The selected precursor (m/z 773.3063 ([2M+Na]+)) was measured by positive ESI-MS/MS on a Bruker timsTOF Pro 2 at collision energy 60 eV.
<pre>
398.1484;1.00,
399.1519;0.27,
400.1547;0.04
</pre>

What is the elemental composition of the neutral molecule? C22H21N3O3. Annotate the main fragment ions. 398.1484 C22H21N3NaO3+. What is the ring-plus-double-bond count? 14.
